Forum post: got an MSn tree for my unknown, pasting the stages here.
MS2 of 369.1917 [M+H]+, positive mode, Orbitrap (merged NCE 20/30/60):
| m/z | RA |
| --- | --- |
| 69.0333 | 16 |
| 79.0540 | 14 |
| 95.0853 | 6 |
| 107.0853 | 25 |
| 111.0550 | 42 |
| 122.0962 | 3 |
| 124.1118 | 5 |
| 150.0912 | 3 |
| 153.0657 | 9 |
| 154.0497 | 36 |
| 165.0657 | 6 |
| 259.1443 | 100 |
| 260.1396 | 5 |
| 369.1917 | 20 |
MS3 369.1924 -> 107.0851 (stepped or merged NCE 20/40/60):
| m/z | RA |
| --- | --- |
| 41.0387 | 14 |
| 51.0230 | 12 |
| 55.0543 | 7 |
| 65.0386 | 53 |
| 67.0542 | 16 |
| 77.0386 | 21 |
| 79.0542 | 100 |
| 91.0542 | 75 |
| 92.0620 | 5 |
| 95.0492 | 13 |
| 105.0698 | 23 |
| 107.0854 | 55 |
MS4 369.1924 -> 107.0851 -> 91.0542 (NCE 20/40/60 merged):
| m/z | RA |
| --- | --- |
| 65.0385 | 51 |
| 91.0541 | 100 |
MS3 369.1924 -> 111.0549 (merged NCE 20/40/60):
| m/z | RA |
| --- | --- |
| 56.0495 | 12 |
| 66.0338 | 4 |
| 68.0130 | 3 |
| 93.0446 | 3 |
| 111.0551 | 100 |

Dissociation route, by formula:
C20H25N4O3+ -(C12H14N4O3)-> C8H11+ -(CH4)-> C7H7+
C20H25N4O3+ -(C15H18N2O2)-> C5H7N2O+
Formula: C20H24N4O3
Smiles: Cc1cnc(OCC23CCCC2CN(C(=O)c2cc(C4CC4)on2)C3)nc1
